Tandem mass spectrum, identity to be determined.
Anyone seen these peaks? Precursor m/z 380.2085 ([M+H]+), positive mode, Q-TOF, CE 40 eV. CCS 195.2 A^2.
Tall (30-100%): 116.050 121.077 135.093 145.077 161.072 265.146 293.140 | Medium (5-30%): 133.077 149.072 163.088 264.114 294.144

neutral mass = 379.2008
formula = C21H25N5O2
rdbe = 12
smiles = N#Cc1ccc(CNCC2CCn3ncc(C(=O)N4CCOCC4)c3C2)cc1
